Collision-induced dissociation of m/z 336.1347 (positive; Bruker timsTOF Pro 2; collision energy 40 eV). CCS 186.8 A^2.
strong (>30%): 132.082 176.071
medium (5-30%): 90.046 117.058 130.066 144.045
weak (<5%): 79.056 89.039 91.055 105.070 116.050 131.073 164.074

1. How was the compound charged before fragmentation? [M+H]+
2. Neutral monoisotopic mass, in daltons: 335.1270
3. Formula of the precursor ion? C19H18N3O3+
4. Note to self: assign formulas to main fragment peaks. 176.071 C10H10NO2+; 144.045 C9H6NO+; 132.082 C9H10N+
5. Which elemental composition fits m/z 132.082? C9H10N+
6. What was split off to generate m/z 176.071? C9H8N2O
7. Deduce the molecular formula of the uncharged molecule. C19H17N3O3
8. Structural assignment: O=C(NCc1ccc(N2CCOC2=O)cc1)c1cc2ccccc2[nH]1
